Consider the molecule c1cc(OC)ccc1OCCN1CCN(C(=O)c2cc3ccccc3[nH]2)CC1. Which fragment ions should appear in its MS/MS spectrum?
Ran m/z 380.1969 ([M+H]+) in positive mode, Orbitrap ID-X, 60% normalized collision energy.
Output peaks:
+++ above 30% of base peak: 144.044
++ 5-30%: 56.049; 58.065; 70.065; 84.068; 84.081; 85.076; 86.084; 89.038; 99.092; 113.107; 116.049; 151.075; 237.160
+ below 5%: 44.049; 57.057; 87.091; 123.044; 134.060; 136.052
